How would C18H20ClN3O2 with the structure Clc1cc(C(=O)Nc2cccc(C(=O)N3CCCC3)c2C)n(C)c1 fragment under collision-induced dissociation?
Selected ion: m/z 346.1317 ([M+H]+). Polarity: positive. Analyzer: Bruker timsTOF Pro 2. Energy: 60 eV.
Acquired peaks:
142.006=100.0 <C6H5ClNO+> | 114.012=25.1 <C5H5ClN+> | 104.050=17.6 <C7H6N+> | 87.001=16.6 | 78.035=12.6 <C5H4N+> | 81.058=12.3 <C5H7N+> | 116.027=11.4 <C5H7ClN+> | 160.040=8.4 <C9H6NO2+> | 132.045=7.0 <C8H6NO+> | 189.067=6.5 <C10H9N2O2+> | 77.040=4.7 <C6H5+> | 212.094=4.7 | 106.066=4.7 <C7H8N+> | 80.050=4.3 <C5H6N+> | 91.055=4.2 <C7H7+> | 211.088=4.1 | 161.072=4.0 | 134.061=3.5 <C8H8NO+> | 197.074=2.9 | 98.061=2.7 <C5H8NO+>
